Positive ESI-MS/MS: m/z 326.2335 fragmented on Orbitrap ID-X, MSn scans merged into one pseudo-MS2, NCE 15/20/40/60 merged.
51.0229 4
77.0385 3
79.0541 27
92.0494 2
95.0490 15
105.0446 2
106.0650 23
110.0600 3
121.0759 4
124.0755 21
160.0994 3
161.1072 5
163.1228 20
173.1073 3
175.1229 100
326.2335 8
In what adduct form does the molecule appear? [M+H]+. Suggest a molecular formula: C19H27N5. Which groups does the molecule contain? pyridine; pyrrolidine; pyrimidine. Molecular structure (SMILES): Cc1ccc(CNc2nccc(C(C)(C)C)n2)c(N2CCCC2)n1. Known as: 4-tert-butyl-N-{[6-methyl-2-(pyrrolidin-1-yl)pyridin-3-yl]methyl}pyrimidin-2-amine.
